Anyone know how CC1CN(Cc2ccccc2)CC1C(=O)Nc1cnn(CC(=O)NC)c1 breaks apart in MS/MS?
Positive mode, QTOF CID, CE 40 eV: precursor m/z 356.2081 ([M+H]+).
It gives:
dominant (30-100%): 91.055 [C7H7+],202.124 [C13H16NO+] | intermediate (5-30%): 83.050 [C5H7O+],174.129 [C12H16N+],219.125 [C11H15N4O+],245.141 | minor (0-5%): 247.120 [C12H15N4O2+],338.198 [C19H24N5O+]
Ion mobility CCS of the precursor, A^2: 188.7
